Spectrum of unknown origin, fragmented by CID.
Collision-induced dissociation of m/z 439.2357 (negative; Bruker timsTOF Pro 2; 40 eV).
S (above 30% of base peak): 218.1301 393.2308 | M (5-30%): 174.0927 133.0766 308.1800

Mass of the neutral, [M+HCOO]- basis: 439.2357 - 44.9982 = 394.2375 Da
Taking C23H30N4O2 from the 45 candidates at 10 ppm (+1.6 ppm error, RDBE 11).
Main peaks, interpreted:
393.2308 C23H29N4O2-, loss of formic acid from the adduct (CH2O2)
218.1301 C12H16N3O-, loss of C12H15NO3
174.0927 C11H12NO-, loss of C13H19N3O3
133.0766 C8H9N2-, loss of C16H22N2O4
Annotated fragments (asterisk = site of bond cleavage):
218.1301 *CC1CCn2ncc(C(=O)NC(C)C)c2C1
174.0927 *NC(=O)c1ccc2c(c1)CCCC2
133.0766 *CC1CCn2ncc(*)c2C1
Correct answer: CC(C)NC(=O)c1cnn2c1CC(CNC(=O)c1ccc3c(c1)CCCC3)CC2 with formula C23H30N4O2
